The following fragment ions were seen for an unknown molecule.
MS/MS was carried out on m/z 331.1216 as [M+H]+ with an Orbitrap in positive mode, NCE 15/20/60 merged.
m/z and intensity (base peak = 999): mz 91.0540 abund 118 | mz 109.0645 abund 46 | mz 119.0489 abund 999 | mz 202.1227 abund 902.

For [M+H]+ the neutral molecule weighs 331.1216 - 1.0073 = 330.1143.
Of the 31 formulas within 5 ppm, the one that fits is C18H19ClN2O2 (+2.5 ppm, RDBE 10).
Sub-formulas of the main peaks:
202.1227 C13H16NO+, loss of C5H4ClNO
119.0489 C8H7O+, loss of C10H13ClN2O
91.0540 C7H7+, loss of C11H13ClN2O2
Proposed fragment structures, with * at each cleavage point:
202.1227 *C1CCCN(C(=O)c2ccccc2C)C1
119.0489 *C(=O)c1ccccc1C
91.0540 *c1ccccc1C
Pretty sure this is Cc1ccccc1C(=O)N1CCCC(Oc2ccncc2Cl)C1 - formula checks out as C18H19ClN2O2.
